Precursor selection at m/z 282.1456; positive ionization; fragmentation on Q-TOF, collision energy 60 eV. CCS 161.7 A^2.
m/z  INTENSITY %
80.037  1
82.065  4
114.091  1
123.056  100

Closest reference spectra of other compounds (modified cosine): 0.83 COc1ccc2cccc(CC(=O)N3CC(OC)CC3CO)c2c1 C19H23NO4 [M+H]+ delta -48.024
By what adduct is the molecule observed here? [M+H]+
Formula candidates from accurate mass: C10H20FN3O5 (-1.3 ppm), C13H19N3O4 (+2.7 ppm), C16H18F3N (-2.9 ppm), C11H24NO5P (-3.2 ppm), C12H22F2NO2P (+9.6 ppm); 17 CHNOPSFCl formulas within 10 ppm
Which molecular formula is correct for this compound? C13H19N3O4
Translate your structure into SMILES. COCC1(C(=O)O)CCCN1C(=O)c1cc(C)n(C)n1
